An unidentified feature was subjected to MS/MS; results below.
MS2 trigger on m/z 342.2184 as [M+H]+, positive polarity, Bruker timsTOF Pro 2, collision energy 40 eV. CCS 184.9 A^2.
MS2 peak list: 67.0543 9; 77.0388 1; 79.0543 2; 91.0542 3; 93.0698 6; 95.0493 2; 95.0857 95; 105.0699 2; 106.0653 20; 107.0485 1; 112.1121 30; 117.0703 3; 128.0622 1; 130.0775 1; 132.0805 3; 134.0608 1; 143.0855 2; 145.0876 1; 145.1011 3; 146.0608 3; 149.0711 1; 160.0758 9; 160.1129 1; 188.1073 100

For [M+H]+ the neutral molecule weighs 342.2184 - 1.0073 = 341.2111.
Formula: C20H27N3O2, +2.3 ppm, RDBE 9 (one of 29 candidates at 10 ppm).
Annotated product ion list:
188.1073 C12H14NO+, loss of C8H14N2O
112.1121 C7H14N+, loss of C13H14N2O2
106.0653 C7H8N+, loss of C13H20N2O2
95.0857 C7H11+, loss of C13H17N3O2
67.0543 C5H7+, loss of C15H21N3O2
Substructure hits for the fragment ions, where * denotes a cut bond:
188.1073 *Cc1cccc(NC(=O)C2CCC2)c1
112.1121 *NCC1CC=CCC1
95.0857 *CC1CC=CCC1
67.0543 *CC=CCC*
Output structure O=C(NCc1cccc(NC(=O)C2CCC2)c1)NCC1CC=CCC1, formula C20H27N3O2.
